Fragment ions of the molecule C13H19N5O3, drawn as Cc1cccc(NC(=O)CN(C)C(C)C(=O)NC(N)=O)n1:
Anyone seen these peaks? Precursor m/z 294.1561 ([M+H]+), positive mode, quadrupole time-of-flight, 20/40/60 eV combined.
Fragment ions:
81.058 (4) 92.050 (20) 98.060 (6) 109.077 (24)
113.072 (35) 121.077 (22) 135.054 (5) 135.093 (7)
141.067 (5) 141.074 (2) 149.072 (100) 179.105 (3)
206.130 (49) 234.121 (4) 235.128 (3) 277.130 (29)
Collision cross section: 166.4
